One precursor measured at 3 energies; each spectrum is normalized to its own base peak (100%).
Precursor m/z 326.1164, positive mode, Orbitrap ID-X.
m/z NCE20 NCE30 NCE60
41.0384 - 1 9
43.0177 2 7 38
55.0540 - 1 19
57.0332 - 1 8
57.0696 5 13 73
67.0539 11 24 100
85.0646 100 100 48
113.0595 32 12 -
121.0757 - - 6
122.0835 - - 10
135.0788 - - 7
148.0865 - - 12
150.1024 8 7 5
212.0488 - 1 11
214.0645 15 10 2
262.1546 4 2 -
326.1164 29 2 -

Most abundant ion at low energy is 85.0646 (C5H9O+); at high energy it is 67.0539 (C5H7+).
Question: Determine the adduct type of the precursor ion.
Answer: [M+H]+
Question: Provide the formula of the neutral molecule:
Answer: C14H19N3O4S
Question: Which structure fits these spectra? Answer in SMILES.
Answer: CN1c2ccc(NC(=O)C3CCOCC3)cc2N(C)S1(=O)=O
